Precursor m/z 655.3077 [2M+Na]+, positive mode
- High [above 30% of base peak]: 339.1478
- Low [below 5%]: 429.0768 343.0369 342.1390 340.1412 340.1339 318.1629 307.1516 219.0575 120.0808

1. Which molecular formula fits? C18H21FN2O2
2. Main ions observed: 339.1478 C18H21FN2NaO2+
3. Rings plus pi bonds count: 9
4. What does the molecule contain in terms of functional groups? amide, benzene ring, aryl fluoride
5. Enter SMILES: Cc1noc(C)c1CNC(=O)C1(c2cccc(F)c2)CCCC1
6. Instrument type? Bruker timsTOF Pro 2
7. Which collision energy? stepped 20/40/60 eV
8. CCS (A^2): 246.7
